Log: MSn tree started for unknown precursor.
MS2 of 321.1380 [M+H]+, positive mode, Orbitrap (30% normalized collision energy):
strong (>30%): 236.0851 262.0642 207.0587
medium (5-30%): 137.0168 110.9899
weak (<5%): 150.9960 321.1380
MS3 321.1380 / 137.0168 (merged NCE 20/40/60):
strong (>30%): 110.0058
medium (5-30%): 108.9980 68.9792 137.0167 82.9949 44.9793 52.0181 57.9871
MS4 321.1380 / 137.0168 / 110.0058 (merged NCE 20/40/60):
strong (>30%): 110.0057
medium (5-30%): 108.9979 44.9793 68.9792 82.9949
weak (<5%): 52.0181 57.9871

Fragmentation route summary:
C15H21N4O2S+, minus C9H16N2O2 gives C6H5N2S+, minus CHN gives C5H4NS+
FORMULA: C15H20N4O2S
SMILES: CC(C)NC(=O)N1CCCC(c2nnc(-c3cccs3)o2)C1
